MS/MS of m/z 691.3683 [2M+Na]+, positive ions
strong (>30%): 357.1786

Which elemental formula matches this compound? C18H26N2O4
Give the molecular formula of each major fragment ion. 357.1786 C18H26N2NaO4+
Instrument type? Bruker timsTOF Pro 2
Which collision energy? 40 eV
Collision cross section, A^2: 266.9
